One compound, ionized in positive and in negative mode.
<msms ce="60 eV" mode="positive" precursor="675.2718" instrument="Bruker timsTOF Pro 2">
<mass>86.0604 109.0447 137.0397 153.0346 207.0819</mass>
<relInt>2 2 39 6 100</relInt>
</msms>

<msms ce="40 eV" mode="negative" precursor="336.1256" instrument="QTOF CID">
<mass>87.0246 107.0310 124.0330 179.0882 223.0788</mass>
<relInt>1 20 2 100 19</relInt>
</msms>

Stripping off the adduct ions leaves 337.1323 from 675.2718 as [2M+H]+, 337.1329 from 336.1256 as [M-H]-.
1. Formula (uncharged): C17H20FNO5
2. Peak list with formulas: from the [M-H]- precursor, 223.0788 C12H12FO3-, 179.0882 C11H12FO-, 107.0310 C7H4F-
3. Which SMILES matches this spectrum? O=C(O)C1COCCN1C(=O)c1ccc(F)c(COCC2CC2)c1
4. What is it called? 4-{3-[(cyclopropylmethoxy)methyl]-4-fluorobenzoyl}morpholine-3-carboxylic acid
